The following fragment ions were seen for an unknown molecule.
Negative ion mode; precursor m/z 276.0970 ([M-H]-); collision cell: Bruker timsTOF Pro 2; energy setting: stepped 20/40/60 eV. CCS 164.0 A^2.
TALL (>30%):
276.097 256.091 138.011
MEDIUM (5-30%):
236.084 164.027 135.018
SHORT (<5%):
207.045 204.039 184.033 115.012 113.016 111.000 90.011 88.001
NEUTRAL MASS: 277.1038
PRECURSOR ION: C11H13F3N3O2-
FRAGMENTS: 256.091 C11H12F2N3O2-, 138.011 C5HFN3O-, 135.018 C4H2F3N2-
NEUTRAL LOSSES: FH (hydrogen fluoride) to 256.091
FORMULA: C11H14F3N3O2
RDBE: 5
GROUPS: amide; imidazole; trifluoromethyl
SMILES: CCOC1CC(NC(=O)c2nc[nH]c2C(F)(F)F)C1
